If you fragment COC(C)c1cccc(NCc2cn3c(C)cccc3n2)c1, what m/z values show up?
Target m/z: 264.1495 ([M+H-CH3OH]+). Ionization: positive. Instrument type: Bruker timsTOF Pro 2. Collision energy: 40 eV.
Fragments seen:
145.077; 100.0% / 119.061; 23.4% / 117.045; 13.2% / 92.049; 6.3%
